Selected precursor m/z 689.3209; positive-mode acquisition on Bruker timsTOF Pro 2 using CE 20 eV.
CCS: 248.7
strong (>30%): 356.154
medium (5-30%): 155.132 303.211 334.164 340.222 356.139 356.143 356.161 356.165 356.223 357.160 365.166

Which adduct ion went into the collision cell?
[2M+Na]+
Molecular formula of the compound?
C18H21F2N3O
How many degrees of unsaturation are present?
9
